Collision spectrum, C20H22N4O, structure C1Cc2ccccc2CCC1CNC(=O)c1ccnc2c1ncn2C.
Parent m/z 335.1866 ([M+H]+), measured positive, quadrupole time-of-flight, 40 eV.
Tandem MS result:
# major (>30%)
117.0702	160.0512	132.0560
# moderate (5-30%)
159.0669	131.0860	159.1175	105.0701	115.0546
